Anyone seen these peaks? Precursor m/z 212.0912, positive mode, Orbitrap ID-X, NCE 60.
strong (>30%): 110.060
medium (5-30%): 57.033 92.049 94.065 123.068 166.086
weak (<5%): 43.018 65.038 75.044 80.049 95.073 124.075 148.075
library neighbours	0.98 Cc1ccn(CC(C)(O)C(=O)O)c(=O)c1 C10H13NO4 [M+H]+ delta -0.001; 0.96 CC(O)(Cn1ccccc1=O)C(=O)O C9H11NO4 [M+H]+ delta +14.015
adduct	[M+H]+
candidate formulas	C5H14ClN5O2 (+1.5 ppm), C10H13NO4 (-2.5 ppm), C11H14FNS (+3.9 ppm); 4 CHNOPSFCl formulas within 5 ppm
formula	C10H13NO4
smiles	Cc1cccc(=O)n1CC(C)(O)C(=O)O
name	2-hydroxy-2-methyl-3-(6-methyl-2-oxo-1,2-dihydropyridin-1-yl)propanoic acid
